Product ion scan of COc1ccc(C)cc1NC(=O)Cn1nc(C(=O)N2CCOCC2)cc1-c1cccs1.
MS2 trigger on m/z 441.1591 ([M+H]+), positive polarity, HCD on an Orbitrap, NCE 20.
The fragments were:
304.0746:11 322.0851:100 423.1484:8 441.1588:48
